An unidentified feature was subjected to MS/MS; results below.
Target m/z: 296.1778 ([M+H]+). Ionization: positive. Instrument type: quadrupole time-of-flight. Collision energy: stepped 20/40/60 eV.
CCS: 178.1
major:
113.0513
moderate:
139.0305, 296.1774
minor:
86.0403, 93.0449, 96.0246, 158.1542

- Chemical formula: C15H22FN3O2
- SMILES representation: CC(C)(C)C1OCCC1CNC(=O)Nc1ccncc1F
